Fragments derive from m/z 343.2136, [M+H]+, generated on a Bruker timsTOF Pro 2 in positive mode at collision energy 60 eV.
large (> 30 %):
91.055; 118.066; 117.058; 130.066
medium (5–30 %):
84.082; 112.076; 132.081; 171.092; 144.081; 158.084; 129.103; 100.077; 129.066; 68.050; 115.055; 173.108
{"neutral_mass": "342.2056", "diagnostic_ions": "91.055 = benzyl/tropylium, 84.082 = tetrahydropyridinium (piperidine type)", "formula": "C19H26N4O2", "rdbe": "9", "smiles": "Cc1noc(C)c1CNc1ccccc1CN1CCCC(C(N)=O)C1"}
